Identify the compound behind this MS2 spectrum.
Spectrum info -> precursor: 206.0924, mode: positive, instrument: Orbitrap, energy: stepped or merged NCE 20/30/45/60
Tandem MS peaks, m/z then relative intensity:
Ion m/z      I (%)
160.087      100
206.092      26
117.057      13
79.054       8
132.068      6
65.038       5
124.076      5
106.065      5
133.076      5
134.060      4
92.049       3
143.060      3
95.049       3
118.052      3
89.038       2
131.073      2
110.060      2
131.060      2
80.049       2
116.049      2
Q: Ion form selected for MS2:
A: [M+H]+
Q: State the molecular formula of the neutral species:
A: C10H11N3O2
Q: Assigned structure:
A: Cc1cnc2c(c1)c(C)nn2CC(=O)O
